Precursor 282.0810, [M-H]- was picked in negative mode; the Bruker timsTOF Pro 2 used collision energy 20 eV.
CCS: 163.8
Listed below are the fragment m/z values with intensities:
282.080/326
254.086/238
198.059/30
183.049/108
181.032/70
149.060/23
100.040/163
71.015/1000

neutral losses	CO (carbon monoxide) to 254.086
formula	C13H17NO4S
name	1-[(2,6-dimethylphenyl)methanesulfonyl]azetidine-2-carboxylic acid
smiles	Cc1cccc(C)c1CS(=O)(=O)N1CCC1C(=O)O
